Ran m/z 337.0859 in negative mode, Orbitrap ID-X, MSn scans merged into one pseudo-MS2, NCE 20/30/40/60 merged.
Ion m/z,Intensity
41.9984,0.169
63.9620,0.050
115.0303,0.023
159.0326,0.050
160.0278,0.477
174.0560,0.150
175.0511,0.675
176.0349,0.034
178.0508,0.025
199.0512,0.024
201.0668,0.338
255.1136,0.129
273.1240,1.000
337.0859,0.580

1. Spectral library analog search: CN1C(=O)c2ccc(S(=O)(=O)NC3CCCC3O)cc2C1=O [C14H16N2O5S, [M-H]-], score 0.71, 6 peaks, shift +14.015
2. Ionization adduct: [M-H]-
3. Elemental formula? C15H18N2O5S
4. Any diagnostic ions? 41.9984 = cyanate
5. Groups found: imide; alcohol; sulfonamide; benzene ring
6. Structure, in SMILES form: CN1C(=O)c2ccc(S(=O)(=O)NC3CCC(O)CC3)cc2C1=O
7. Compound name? 2-methyl-1,3-dioxo-N-[(1r,4r)-4-hydroxycyclohexyl]-2,3-dihydro-1H-isoindole-5-sulfonamide
